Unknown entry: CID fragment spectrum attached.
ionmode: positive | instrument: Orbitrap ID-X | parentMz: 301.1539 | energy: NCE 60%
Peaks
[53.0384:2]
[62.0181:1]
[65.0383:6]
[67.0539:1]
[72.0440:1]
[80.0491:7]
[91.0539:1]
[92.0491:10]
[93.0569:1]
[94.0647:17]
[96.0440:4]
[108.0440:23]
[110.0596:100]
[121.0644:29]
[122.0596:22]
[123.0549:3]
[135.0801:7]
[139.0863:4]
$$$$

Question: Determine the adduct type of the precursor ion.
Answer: [M+H]+
Question: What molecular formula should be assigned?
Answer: C17H20N2O3
Question: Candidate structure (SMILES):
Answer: COc1ccc(CCC(=O)NCc2cccnc2OC)cc1
Question: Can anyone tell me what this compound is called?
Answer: 3-(4-methoxyphenyl)-N-[(2-methoxypyridin-3-yl)methyl]propanamide
